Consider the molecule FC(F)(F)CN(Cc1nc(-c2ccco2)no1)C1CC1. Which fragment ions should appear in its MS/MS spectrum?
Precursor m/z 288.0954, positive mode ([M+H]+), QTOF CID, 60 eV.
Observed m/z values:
68.049[7]
80.049[4]
82.066[6]
83.011[100]
92.031[6]
110.022[72]
112.037[13]
152.069[10]
CCS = 161.1
